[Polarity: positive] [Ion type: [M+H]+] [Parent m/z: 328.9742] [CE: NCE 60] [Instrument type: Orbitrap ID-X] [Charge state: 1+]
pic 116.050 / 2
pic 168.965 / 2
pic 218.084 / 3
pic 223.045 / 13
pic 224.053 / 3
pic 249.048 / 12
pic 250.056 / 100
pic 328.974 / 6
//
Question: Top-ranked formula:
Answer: C15H9BrN2S
Question: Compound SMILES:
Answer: Brc1ccc(-c2cn3c(n2)sc2ccccc23)cc1
